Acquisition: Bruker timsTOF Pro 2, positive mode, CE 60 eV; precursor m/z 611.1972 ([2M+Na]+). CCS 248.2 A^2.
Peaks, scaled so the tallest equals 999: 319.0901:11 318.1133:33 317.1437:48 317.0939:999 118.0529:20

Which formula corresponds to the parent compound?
C14H18N2O3S
Report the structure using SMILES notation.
CCOc1ccc(S(=O)(=O)n2nc(C)cc2C)cc1C
